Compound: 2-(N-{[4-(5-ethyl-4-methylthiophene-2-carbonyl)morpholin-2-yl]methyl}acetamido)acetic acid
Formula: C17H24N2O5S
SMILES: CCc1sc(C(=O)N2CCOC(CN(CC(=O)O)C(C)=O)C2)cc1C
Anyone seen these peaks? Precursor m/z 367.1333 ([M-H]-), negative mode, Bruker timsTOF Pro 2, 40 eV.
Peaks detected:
<mzs>72.0459 74.0247 86.0251 125.0432 169.0330 212.0749 226.0544 325.1244</mzs>
<intensities>0.31 0.03 0.06 1.00 0.08 0.08 0.04 0.41</intensities>
<ion>"C3H6NO-" "C2H4NO2-" "C3H4NO2-" "C7H9S-" "" "C10H14NO2S-" "" "C15H21N2O4S-"</ion>
